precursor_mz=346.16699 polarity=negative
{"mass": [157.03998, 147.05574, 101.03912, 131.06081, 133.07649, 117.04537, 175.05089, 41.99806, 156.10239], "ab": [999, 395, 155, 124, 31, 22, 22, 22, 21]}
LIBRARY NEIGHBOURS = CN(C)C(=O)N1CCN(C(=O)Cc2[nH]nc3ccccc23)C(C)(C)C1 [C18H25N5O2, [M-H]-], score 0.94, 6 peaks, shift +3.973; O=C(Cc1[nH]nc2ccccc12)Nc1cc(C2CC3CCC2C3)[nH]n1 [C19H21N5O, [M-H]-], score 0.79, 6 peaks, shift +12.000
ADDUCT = [M-H]-
FORMULA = C20H21N5O
DIAGNOSTIC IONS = 41.99806 = cyanate
RDBE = 13
SMILES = O=C(Cc1[nH]nc2ccccc12)N1Cc2ncccc2N2CCCC2C1
INSTRUMENT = Orbitrap ID-X
COLLISION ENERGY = 45% (normalized)
